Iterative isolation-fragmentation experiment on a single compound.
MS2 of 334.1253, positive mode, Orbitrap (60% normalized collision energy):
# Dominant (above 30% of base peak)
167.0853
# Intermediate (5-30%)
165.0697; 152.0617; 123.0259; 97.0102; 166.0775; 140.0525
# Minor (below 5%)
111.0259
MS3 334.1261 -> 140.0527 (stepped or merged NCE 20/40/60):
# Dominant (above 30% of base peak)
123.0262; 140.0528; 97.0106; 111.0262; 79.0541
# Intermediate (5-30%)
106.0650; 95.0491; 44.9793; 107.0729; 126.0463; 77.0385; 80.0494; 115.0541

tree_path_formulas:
C21H20NOS+ -(C14H10O)-> C7H10NS+
So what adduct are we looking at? [M+H-H2O]+. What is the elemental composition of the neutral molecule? C21H21NO2S. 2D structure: Cc1ccsc1C(O)CNC(=O)C(c1ccccc1)c1ccccc1.
